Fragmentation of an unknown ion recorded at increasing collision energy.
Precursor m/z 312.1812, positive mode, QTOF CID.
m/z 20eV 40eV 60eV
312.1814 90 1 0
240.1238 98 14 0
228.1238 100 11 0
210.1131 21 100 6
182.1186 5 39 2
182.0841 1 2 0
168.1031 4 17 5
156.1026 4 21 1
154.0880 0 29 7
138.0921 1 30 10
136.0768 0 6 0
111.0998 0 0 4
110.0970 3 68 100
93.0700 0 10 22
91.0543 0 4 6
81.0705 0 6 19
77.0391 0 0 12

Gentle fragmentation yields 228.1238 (C11H18NO4+) as the main ion, while stronger fragmentation makes 110.0970 (C7H12N+) the main ion.
Determine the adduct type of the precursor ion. [M+H]+. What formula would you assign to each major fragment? 240.1238 C12H18NO4+, 228.1238 C11H18NO4+, 210.1131 C11H16NO3+, 182.1186 C10H16NO2+, 168.1031 C9H14NO2+, 156.1026 C8H14NO2+, 154.0880 C8H12NO2+, 138.0921 C8H12NO+. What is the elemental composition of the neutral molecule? C16H25NO5. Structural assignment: O=C(CCOC1CCOCC1)N1CC2CCCC2(C(=O)O)C1.
